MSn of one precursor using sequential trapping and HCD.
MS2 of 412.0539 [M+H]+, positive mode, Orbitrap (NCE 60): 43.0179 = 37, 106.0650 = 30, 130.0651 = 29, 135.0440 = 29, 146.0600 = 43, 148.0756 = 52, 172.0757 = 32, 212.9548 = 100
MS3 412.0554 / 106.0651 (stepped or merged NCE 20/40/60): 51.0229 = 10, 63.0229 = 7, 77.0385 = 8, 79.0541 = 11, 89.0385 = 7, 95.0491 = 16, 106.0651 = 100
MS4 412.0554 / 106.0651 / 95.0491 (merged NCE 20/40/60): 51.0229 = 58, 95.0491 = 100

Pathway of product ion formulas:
C21H19BrNO3+, minus C14H11BrO3 gives C7H8N+
Suggest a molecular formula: C21H18BrNO3
Chemical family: Quinolines and derivatives / Hydroquinolines
Elucidated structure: CC(=O)c1ccc2c(c1)C1C=CCC1C(c1cc3c(cc1Br)OCO3)N2
Give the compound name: GPR30 Agonist, G-1
